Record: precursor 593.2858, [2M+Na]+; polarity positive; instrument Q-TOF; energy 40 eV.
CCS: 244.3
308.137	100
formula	C16H19N3O2
precursor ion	C32H38N6NaO4+
